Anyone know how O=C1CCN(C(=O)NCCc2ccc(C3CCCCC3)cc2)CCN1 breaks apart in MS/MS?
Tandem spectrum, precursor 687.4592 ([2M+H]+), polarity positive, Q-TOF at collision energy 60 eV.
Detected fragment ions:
+++ over 30%: 86.0606 [C4H8NO+]	115.0871 [C5H11N2O+]. ++ 5 to 30%: 73.0766 [C3H9N2+]	187.1486 [C14H19+]. + up to 5%: 98.0606 [C5H8NO+]	99.0558 [C4H7N2O+].
CCS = 265.5
